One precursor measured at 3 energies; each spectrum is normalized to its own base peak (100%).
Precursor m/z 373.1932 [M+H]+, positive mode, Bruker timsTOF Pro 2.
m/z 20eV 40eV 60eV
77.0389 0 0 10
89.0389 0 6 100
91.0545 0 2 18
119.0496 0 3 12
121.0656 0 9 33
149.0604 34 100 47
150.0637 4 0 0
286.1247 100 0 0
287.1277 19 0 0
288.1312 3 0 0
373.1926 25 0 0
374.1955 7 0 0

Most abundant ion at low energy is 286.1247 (C17H17FNO2+); at high energy it is 89.0389 (C7H5+).
What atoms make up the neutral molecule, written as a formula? C21H25FN2O3. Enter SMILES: COCc1cccc(C(=O)NCC(c2cccc(F)c2)N2CCOCC2)c1.
